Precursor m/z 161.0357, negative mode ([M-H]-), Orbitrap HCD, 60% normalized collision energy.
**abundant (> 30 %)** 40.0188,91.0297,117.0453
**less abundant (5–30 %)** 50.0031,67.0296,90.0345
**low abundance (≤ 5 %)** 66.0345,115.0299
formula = C8H6N2O2
smiles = O=C(O)c1ccc2nccn2c1
